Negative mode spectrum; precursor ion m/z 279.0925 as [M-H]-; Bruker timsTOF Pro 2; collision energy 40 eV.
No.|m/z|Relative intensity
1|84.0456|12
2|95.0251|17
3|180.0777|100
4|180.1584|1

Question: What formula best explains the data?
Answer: C12H16N4O2S
Question: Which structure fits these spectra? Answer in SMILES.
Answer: O=C(CCN1CCCC1=O)Nc1nc(C2CC2)ns1
